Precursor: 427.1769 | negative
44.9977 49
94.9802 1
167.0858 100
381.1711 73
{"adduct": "[M+HCOO]-", "candidate_formulas": "C18H29F3O3S (-0.7 ppm), C14H20F2N10O (-0.7 ppm), C24H22N4O (-1.7 ppm), C15H27F5O5 (+2.2 ppm); 37 CHNOPSFCl formulas within 5 ppm", "formula": "C24H22N4O", "smiles": "O=C(NCCn1cc(-c2cccnc2)cn1)C(c1ccccc1)c1ccccc1", "instrument": "Orbitrap ID-X", "collision_energy": "NCE 15"}
